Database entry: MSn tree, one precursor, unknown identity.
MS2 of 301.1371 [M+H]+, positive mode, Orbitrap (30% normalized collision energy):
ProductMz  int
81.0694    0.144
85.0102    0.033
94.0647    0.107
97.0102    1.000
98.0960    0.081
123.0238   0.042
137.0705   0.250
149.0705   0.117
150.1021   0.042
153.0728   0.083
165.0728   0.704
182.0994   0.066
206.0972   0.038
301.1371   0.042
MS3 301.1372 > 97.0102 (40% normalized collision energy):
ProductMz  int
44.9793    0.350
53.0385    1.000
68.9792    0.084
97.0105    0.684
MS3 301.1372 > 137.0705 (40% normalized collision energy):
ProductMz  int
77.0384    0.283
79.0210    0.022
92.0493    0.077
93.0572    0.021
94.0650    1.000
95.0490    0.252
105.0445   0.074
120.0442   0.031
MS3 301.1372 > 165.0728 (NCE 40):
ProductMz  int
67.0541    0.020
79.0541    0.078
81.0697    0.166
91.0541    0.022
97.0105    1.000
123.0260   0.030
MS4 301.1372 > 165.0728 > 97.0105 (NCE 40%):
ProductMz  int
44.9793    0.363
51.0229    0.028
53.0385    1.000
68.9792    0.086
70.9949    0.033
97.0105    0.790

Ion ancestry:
C17H21N2OS+ -(C12H16N2O)-> C5H5S+
C17H21N2OS+ -(C10H12S)-> C7H9N2O+
C17H21N2OS+ -(C7H8N2O)-> C10H13S+ -(C5H8)-> C5H5S+
Identify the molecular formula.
C17H20N2OS
SMILES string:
O=C(NCC1(c2cccs2)CCCC1)Nc1ccccc1
